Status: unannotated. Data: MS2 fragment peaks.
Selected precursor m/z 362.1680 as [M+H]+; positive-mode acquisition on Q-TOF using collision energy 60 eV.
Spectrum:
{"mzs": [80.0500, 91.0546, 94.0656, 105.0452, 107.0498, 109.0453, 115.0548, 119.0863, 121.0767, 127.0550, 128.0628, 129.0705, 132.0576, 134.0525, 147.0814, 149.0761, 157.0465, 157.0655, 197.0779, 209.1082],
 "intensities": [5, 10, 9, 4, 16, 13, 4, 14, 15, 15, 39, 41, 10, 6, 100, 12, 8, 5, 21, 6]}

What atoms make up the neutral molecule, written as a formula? C19H21F2N3O2. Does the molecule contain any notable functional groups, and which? amide, benzene ring, pyrazole. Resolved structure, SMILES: Cn1cc(C2CC2C(=O)NC2CCCc3cc(OC(F)F)ccc32)cn1.
